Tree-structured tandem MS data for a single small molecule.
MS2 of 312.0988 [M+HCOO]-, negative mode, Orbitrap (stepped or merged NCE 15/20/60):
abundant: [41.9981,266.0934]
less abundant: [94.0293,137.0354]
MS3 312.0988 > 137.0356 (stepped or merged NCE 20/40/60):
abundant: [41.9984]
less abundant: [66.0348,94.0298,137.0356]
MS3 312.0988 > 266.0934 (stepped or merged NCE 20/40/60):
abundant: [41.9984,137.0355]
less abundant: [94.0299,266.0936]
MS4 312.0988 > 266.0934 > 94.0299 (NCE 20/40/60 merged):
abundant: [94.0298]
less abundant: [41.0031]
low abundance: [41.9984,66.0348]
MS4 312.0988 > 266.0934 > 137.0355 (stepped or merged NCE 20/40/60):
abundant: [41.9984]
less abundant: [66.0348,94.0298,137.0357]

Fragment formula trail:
C16H14N3O4- -(C10H9NO2)-> C6H5N2O2-
C16H14N3O4- -(CH2O2)-> C15H12N3O2- -(C10H8N2O)-> C5H4NO-
C16H14N3O4- -(CH2O2)-> C15H12N3O2- -(C9H7N)-> C6H5N2O2-
Which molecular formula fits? C15H13N3O2. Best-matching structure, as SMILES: c12ccccc1cc(CNC(=O)c1cc[nH]c(=O)c1)[nH]2.
